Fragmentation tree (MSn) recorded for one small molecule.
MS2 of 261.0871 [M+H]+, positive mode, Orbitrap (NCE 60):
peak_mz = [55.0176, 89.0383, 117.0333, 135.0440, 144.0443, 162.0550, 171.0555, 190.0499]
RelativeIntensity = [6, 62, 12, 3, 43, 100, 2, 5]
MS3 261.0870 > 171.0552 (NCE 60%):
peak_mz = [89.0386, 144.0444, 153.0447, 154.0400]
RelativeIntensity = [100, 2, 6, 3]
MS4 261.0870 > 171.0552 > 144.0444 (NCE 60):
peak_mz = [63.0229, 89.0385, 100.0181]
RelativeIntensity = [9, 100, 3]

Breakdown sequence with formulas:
C13H13N2O4+ -(C3H6O3)-> C10H7N2O+ -(CHN)-> C9H6NO+
Question: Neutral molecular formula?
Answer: C13H12N2O4
Question: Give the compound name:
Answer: 3-[(1-oxo-1,2-dihydroisoquinolin-3-yl)formamido]propanoic acid
Question: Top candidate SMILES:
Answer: O=C(O)CCNC(=O)c1cc2ccccc2c(=O)[nH]1
